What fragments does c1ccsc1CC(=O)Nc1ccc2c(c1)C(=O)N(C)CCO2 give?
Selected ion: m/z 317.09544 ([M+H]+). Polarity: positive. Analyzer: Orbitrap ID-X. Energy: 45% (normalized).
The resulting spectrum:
LARGE (>30%):
97.01051 [C5H5S+] 99.02617 [C5H7S+] 108.04430 [C6H6NO+] 191.08143 [C10H11N2O2+] 219.07659 [C11H11N2O3+]
MEDIUM (5-30%):
57.05724 [C3H7N+] 58.06504 [C3H8N+] 65.03845 [C5H5+] 125.00531 [C6H5OS+] 134.05992 [C8H8NO+] 136.03924 [C7H6NO2+] 136.07590 [C8H10NO+] 152.03419 160.03932 [C9H6NO2+] 193.09718 [C10H13N2O2+] 317.09561 [C16H17N2O3S+]
SMALL (<5%):
60.04431 [C2H6NO+] 72.04431 [C3H6NO+] 132.04410 [C8H6NO+] 162.05501 [C9H8NO2+]
